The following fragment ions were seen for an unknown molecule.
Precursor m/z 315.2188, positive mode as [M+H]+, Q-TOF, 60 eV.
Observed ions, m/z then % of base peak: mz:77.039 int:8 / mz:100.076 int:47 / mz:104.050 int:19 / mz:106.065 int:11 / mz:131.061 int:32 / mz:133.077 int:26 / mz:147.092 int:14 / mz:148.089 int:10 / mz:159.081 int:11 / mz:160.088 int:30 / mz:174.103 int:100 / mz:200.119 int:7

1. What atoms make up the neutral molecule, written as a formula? C18H26N4O
2. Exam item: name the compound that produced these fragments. 4,6-dimethyl-2-{3-[(morpholin-4-yl)methyl]piperidin-1-yl}pyridine-3-carbonitrile
3. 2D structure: Cc1cc(C)c(C#N)c(N2CCCC(CN3CCOCC3)C2)n1
